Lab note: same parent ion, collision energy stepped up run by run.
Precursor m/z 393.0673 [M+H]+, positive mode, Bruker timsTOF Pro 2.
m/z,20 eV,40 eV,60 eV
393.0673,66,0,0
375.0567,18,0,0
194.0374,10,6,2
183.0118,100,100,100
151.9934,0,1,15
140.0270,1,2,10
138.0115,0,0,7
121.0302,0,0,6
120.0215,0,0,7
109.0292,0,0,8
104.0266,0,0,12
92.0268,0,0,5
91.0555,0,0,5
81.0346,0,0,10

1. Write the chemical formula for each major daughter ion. 375.0567 C18H16ClN2O3S+, 183.0118 C8H7O3S+, 140.0270 C7H7ClN+
2. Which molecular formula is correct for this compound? C18H17ClN2O4S
3. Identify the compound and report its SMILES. CS(=O)(=O)c1ccccc1C(=O)NC1CCN(c2ccccc2Cl)C1=O
